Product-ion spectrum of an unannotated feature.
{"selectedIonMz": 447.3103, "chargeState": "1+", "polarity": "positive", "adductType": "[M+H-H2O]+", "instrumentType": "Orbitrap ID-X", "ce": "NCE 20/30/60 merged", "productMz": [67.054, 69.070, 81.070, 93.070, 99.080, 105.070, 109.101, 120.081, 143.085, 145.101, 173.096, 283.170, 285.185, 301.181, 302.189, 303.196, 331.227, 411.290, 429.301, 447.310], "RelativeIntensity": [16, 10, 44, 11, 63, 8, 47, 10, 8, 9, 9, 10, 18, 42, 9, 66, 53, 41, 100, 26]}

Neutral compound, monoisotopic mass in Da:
464.3138
Exercise: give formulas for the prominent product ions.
429.301 C27H41O4+; 411.290 C27H39O3+; 331.227 C21H31O3+; 303.196 C19H27O3+; 301.181 C19H25O3+; 109.101 C8H13+; 99.080 C6H11O+; 81.070 C6H9+
What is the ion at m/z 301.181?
C19H25O3+
Suggest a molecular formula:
C27H44O6
In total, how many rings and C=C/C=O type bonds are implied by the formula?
6
Biosynthetic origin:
Terpenoids > Steroids
Write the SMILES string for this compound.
CC(C(O)CCC(C)(C)O)C1CCC2(O)C3=CC(=O)C4CC(O)C(O)CC4(C)C3CCC12C
Reported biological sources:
Polypodium vulgare, Polypodium virginianum, Rhaponticum carthamoides, Spinacia oleracea, among others
